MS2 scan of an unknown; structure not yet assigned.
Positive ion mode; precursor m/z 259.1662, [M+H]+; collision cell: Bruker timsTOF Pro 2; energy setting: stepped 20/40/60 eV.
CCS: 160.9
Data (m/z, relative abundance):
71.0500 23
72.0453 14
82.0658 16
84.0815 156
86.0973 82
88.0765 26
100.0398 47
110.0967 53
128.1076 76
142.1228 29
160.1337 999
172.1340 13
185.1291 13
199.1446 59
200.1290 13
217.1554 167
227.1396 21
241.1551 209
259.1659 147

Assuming [M+H]+, subtracting the adduct gives 259.1662 - 1.0073 = 258.1589 Da for the neutral.
10 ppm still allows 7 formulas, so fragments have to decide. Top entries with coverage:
C13H18N6 -1.4 ppm, 3%
C12H22N2O4 +3.7 ppm, 84%
C10H19FN6O -5.9 ppm, 8%
C12H23ClN4 -8.5 ppm, 3%
A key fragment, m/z 172.1340, matches C9H18NO2+ derived from C12H22N2O4 and has no counterpart in C10H19FN6O.
Best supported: C12H22N2O4, mass error +3.7 ppm, RDBE 3.
Here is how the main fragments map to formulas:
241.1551 C12H21N2O3+, loss of water (H2O)
217.1554 C10H21N2O3+, loss of ketene (C2H2O)
199.1446 C10H19N2O2+, loss of C2H4O2
160.1337 C8H18NO2+, loss of C4H5NO2
128.1076 C7H14NO+, loss of C5H9NO3
110.0967 C7H12N+, loss of C5H11NO4
100.0398 C4H6NO2+, loss of C8H17NO2
86.0973 C5H12N+, loss of C7H11NO4
84.0815 C5H10N+, loss of C7H13NO4
Q: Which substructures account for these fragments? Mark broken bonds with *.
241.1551 *C(COC)CN(CC(*)(C)C)C(=O)CNC(C)=O
217.1554 *NCC(=O)N1CC(COC)OC(C)(C)C1
160.1337 *N1CC(COC)OC(C)(C)C1
128.1076 *CC1CN(*)CC(C)(C)O1
Record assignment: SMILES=COCC1CN(C(=O)CNC(C)=O)CC(C)(C)O1; formula=C12H22N2O4
